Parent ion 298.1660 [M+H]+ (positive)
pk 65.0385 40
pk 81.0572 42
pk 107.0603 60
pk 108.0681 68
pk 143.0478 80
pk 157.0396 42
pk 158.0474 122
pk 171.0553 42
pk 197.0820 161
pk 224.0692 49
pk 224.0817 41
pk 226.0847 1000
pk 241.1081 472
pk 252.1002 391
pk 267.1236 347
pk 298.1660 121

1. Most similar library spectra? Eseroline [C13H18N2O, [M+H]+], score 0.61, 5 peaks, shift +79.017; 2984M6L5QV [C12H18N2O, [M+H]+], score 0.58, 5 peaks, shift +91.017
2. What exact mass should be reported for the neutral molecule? 297.1590
3. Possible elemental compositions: C12H24FNO6 (-0.1 ppm), C16H19N5O (-0.8 ppm), C15H23NO5 (+3.7 ppm), C13H20FN5O2 (-4.6 ppm); 10 CHNOPSFCl formulas within 5 ppm
4. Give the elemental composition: C16H19N5O
5. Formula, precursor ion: C16H20N5O+
6. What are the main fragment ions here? 267.1236 C15H15N4O+; 252.1002 C14H12N4O+; 241.1081 C13H13N4O+; 226.0847 C12H10N4O+; 224.0692 C12H8N4O+; 197.0820 C11H9N4+; 143.0478 C8H5N3+; 81.0572 C5H7N+
7. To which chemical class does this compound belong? Organic nitrogen compounds > Organonitrogen compounds > Amines
8. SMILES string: CN1CCN(c2cc3c(nn2)Oc2ccccc2N3C)CC1
9. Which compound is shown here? Pipofezine
10. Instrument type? Orbitrap ID-X, MSn scans merged into one pseudo-MS2
11. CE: stepped or merged NCE 20/40/45/60
